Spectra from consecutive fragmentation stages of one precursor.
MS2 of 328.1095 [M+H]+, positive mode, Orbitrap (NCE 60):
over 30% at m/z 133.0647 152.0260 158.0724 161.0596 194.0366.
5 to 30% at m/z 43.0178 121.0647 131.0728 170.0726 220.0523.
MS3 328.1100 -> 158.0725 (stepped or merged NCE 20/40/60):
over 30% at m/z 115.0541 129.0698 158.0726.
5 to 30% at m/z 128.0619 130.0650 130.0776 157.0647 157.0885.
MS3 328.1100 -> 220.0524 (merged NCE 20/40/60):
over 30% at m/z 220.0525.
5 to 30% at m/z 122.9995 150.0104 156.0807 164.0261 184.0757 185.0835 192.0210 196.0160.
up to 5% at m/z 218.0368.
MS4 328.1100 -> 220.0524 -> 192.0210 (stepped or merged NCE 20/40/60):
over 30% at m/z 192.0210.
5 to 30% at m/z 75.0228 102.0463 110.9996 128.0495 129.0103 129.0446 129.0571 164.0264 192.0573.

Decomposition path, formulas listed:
C19H19ClNO2+ -(C7H8O)-> C12H11ClNO+ -(C2H4)-> C10H7ClNO+
1. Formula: C19H18ClNO2
2. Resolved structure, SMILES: COc1ccc(C2CC(=O)C=C(Nc3ccc(Cl)cc3)C2)cc1
